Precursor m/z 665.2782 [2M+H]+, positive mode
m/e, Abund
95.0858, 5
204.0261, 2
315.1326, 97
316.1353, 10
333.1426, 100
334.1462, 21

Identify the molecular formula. C15H19F3N2O3. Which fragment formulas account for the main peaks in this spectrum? 333.1426 C15H20F3N2O3+, 95.0858 C7H11+. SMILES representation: CC1(O)CCCN(C(=O)c2ccnc(OCC(F)(F)F)c2)CC1. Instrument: Bruker timsTOF Pro 2. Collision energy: 40 eV. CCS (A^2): 240.7.
